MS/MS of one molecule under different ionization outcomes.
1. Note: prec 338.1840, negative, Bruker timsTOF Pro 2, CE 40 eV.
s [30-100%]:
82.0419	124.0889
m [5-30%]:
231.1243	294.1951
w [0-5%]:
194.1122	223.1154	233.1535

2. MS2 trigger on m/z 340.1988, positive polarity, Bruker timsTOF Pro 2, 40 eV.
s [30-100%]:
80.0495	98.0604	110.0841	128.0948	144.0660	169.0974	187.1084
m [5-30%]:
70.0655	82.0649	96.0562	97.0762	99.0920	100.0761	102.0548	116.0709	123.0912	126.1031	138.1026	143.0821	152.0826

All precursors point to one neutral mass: 339.1913 from 338.1840 as [M-H]-, 339.1915 from 340.1988 as [M+H]+.
Which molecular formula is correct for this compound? C15H25N5O4
Which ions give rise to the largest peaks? from the [M+H]+ precursor, 187.1084 C8H15N2O3+; 144.0660 C6H10NO3+; 110.0841 C6H10N2+; 98.0604 C5H8NO+; 80.0495 C5H6N+
Molecular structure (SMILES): CCCn1[nH]ccc1=NC(=O)CN1CC(O)C(N(C)CC(=O)O)C1
